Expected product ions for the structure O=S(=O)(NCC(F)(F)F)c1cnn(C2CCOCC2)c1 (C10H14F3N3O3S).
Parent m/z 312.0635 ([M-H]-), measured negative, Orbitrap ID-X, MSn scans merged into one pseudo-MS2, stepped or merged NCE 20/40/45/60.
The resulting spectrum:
65.014|0.20 <C3HN2-> / 66.035|0.63 / 67.030|1.00 <C3H3N2-> / 68.995|0.21 <CF3-> / 93.046|0.65 <C5H5N2-> / 151.088|0.86 <C8H11N2O-> / 215.049|0.68 <C8H11N2O3S-> / 312.063|0.72 <C10H13F3N3O3S->
